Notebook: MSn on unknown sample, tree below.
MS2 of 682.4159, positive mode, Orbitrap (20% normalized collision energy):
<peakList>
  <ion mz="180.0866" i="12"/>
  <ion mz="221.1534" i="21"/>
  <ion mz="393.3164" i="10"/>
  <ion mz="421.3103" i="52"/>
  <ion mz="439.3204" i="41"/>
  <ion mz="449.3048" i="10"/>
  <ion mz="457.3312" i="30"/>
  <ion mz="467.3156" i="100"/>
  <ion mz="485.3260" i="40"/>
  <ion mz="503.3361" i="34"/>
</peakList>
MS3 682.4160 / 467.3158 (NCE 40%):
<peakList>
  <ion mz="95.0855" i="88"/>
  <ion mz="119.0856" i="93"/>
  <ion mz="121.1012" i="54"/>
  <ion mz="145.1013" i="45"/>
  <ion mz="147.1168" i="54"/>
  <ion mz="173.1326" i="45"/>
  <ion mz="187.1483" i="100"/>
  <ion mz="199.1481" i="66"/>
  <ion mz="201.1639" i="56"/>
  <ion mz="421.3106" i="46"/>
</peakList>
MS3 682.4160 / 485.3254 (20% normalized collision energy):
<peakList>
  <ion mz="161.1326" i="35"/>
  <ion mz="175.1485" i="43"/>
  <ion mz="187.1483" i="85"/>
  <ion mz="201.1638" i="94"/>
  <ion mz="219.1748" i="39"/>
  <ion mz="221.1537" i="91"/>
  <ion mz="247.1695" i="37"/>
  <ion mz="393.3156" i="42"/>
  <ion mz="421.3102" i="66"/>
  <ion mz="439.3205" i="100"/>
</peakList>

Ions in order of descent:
C36H60NO11+, minus C6H17NO7 gives C30H43O4+
C36H60NO11+, minus C6H15NO6 gives C30H45O5+
ADDUCT: [M+NH4]+
FORMULA: C36H56O11
CLASS: Prenol lipids / Terpene glycosides
NP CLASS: Terpenoids > Triterpenoids
SMILES: CC1CCC2(C(=O)OC3OC(CO)C(O)C(O)C3O)CCC3(C)C(=CCC4C5(C)CCC(O)C(C)(C(=O)O)C5CCC43C)C2C1(C)O
NAME: Ilexsaponin A1
MAIN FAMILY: Aquifoliaceae
